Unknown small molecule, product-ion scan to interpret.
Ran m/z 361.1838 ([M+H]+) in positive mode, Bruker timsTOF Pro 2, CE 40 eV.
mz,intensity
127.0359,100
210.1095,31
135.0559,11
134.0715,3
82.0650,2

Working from [M+H]+: M = 361.1838 - 1.0073 = 360.1765 Da.
Mass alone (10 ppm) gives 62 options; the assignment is C19H22F2N4O, error +1.0 ppm, RDBE 10.
Main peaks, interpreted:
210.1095 C12H14F2N+, loss of C7H9N3O
135.0559 C7H7N2O+, loss of C12H16F2N2
127.0359 C7H5F2+, loss of C12H18N4O
Fragment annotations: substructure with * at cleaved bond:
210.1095 *C1CCN(Cc2ccc(F)c(F)c2)CC1
135.0559 *C(=O)c1cc(C2CC2)[nH]n1
127.0359 *Cc1ccc(F)c(F)c1
Candidate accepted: O=C(NC1CCN(Cc2ccc(F)c(F)c2)CC1)c1cc(C2CC2)[nH]n1, C19H22F2N4O.
